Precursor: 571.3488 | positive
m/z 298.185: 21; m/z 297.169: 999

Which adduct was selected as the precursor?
[2M+Na]+
Formula:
C15H22N4O
Fragmentation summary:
297.169 C15H22N4NaO+
Which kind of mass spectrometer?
Bruker timsTOF Pro 2
Collision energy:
40 eV
Collision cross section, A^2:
245.4
